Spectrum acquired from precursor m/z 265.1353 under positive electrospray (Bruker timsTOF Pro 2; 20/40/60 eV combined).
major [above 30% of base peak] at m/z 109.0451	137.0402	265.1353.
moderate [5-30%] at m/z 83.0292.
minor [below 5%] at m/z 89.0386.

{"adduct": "[M+H]+", "formula": "C14H17FN2O2", "groups": "amide; secondary amine; benzene ring; morpholine; pyrrolidine; aryl fluoride", "smiles": "c1(C)cc(C(=O)N2CCOC3CNCC32)ccc1F"}
